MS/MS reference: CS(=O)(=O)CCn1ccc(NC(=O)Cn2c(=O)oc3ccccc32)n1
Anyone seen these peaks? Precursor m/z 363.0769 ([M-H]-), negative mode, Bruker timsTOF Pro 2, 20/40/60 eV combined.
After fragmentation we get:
> 30 %: 257.068 [C12H9N4O3-], 120.045 [C7H6NO-], 108.021 [C4H2N3O-] | 5–30 %: 148.040 [C8H6NO2-], 134.024 [C7H4NO2-], 132.045 [C8H6NO-], 118.030 [C7H4NO-] | ≤ 5 %: 363.077 [C15H15N4O5S-], 106.041 [C5H4N3-], 93.035
Ion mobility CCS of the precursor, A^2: 184.2
